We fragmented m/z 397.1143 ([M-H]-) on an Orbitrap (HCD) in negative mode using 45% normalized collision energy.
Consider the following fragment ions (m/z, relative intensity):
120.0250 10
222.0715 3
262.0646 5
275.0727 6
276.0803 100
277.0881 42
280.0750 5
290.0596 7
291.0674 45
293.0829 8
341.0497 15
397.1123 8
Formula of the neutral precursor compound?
C20H19FN4O2S
Structure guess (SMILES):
n1ccc(Nc2n[nH]c3ccc(F)cc23)c2cc(S(=O)(=O)C(C)(C)C)ccc12
